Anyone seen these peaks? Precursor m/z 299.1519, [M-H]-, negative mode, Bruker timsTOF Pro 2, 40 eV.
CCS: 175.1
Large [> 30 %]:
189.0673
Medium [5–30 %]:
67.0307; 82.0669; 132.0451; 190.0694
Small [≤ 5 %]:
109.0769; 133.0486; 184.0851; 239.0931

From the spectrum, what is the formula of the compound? C16H20N4O2. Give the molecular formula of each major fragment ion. 239.0931 C13H11N4O-; 189.0673 C10H9N2O2-; 132.0451 C8H6NO-; 67.0307 C3H3N2-. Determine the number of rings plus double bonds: 9. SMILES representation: CCCn1nccc1C(=O)Nc1ccc(C)cc1C(=O)NC.
